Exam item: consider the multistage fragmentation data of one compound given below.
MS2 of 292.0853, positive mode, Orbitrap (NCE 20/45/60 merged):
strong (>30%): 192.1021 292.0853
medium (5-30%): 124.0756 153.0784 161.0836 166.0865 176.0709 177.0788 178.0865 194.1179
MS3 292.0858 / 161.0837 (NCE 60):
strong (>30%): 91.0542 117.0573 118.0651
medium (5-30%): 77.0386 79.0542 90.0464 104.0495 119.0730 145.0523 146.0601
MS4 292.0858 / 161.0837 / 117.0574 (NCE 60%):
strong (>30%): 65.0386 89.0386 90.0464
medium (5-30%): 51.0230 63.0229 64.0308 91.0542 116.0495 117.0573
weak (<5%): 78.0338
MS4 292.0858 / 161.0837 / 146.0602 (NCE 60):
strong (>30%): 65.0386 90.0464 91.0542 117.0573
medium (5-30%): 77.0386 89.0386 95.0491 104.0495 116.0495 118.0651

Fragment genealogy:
C11H18NO6S+, minus CH7O5S gives C10H11NO+, minus C2H4O gives C8H7N+
C11H18NO6S+, minus CH7O5S gives C10H11NO+, minus CH3 gives C9H8NO+
adduct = [M+H]+
formula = C11H17NO6S
smiles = COc1cc(NCC(O)CS(=O)(=O)O)cc(OC)c1
